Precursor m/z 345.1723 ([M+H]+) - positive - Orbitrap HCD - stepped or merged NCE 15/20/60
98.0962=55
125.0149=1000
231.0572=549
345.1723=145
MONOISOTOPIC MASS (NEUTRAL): 344.1655. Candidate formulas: C20H25ClN2O (-1.5 ppm), C17H28O5S (-2.1 ppm), C12H27Cl2FN6 (-2.3 ppm), C10H25FN6O4S (+2.4 ppm); 26 CHNOPSFCl formulas within 5 ppm. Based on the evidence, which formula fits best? C20H25ClN2O. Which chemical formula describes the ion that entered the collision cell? C20H26ClN2O+. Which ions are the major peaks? 231.0572 C14H12ClO+, 125.0149 C7H6Cl+, 98.0962 C6H12N+. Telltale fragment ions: 125.0149 = chlorobenzyl. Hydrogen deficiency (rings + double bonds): 9. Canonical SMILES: Clc1ccccc1COc1ccc(CNCC2CCNCC2)cc1.
